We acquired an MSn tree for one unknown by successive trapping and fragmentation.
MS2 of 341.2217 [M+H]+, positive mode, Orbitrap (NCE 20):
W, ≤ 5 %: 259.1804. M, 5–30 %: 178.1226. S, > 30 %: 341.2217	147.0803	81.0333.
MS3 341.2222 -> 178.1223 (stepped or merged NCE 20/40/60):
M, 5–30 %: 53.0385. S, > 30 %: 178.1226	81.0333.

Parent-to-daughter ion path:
C21H29N2O2+ -(C10H13NO)-> C11H16NO+
Composition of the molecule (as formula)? C21H28N2O2
Structure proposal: Cc1cc(C)c(C(=O)NCC2CCN(Cc3ccco3)CC2)c(C)c1
